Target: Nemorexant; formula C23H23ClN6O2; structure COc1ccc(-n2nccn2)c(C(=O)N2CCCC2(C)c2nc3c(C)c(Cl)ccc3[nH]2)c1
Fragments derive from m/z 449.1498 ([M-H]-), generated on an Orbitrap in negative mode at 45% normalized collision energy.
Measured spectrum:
68.025:5[C2H2N3-] 147.056:7 165.067:8 204.045:5 219.069:100[C12H12ClN2-] 231.069:31[C13H12ClN2-] 248.095:6[C13H15ClN3-] 397.142:11[C22H17N6O2-]
